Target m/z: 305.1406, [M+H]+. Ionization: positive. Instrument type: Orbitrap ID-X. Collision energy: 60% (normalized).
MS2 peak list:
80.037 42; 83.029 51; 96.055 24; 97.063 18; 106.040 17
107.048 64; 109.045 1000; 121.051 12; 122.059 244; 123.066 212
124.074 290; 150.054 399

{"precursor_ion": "C15H18FN4O2+", "fragments": "150.054 C6H6N4O+, 124.074 C5H8N4+, 123.066 C5H7N4+, 122.059 C5H6N4+, 109.045 C7H6F+, 107.048 C5H5N3+", "formula": "C15H17FN4O2", "class": "Benzylamines", "name": "Flupirtine", "smiles": "CCOC(=O)Nc1ccc(NCc2ccc(F)cc2)nc1N"}
